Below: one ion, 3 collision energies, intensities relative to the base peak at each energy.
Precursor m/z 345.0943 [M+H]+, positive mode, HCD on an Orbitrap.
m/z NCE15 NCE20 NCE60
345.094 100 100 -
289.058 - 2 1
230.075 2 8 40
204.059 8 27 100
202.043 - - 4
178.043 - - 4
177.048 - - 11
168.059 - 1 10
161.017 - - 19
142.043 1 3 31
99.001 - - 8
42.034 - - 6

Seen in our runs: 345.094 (C15H17N6S2+) tops the low-energy scan, 204.059 (C10H10N3S+) tops the high-energy scan.
{"fragments": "230.075 C12H12N3S+, 204.059 C10H10N3S+, 161.017 C8H5N2S+, 142.043 C5H8N3S+", "formula": "C15H16N6S2", "smiles": "c1(C)nnc(N2CCN(c3ccc(-c4cccs4)nn3)CC2)s1"}
